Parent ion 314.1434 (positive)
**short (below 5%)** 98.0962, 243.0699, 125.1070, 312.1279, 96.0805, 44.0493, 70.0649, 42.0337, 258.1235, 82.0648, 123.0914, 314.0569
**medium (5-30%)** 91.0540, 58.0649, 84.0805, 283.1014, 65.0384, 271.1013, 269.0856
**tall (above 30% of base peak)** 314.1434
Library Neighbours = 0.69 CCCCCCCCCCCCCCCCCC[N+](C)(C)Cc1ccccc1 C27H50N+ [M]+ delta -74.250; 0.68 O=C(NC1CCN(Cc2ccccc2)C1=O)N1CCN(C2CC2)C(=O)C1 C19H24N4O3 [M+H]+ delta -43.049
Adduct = [M+H]+
Formula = C16H19N5S
Fragments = 283.1014 C15H15N4S+, 271.1013 C14H15N4S+, 269.0856 C14H13N4S+, 98.0962 C6H12N+, 91.0540 C7H7+, 84.0805 C5H10N+, 65.0384 C5H5+, 58.0649 C3H8N+
Groups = tertiary amine; benzene ring; piperidine
Smiles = CN1CCCC(c2nnc3sc(Cc4ccccc4)nn23)C1
Instrument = Orbitrap ID-X, MSn scans merged into one pseudo-MS2
Collision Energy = NCE 20/40/45/60 merged
